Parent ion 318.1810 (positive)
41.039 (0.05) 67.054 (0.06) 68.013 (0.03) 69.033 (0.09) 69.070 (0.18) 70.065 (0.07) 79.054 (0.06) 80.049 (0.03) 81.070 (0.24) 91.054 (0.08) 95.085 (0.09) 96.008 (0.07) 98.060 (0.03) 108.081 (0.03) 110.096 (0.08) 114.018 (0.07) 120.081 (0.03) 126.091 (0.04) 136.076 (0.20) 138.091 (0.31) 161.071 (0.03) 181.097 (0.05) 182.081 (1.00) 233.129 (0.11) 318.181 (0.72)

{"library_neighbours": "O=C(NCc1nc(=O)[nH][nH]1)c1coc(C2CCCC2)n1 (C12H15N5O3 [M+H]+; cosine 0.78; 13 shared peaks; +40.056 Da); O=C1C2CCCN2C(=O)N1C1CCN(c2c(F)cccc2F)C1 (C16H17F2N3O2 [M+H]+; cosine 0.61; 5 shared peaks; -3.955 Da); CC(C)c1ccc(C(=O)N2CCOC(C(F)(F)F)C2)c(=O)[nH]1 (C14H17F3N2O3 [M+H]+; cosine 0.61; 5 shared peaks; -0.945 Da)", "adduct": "[M+H]+", "formula": "C17H23N3O3", "fragments": "233.129 C13H17N2O2+, 138.091 C8H12NO+, 136.076 C8H10NO+, 81.070 C6H9+, 69.070 C5H9+", "smiles": "O=C(c1coc(C2CCCC2)n1)N1CCC(N2CCCC2=O)C1", "instrument": "Orbitrap ID-X, MSn scans merged into one pseudo-MS2", "collision_energy": "merged NCE 20/40/45/60"}
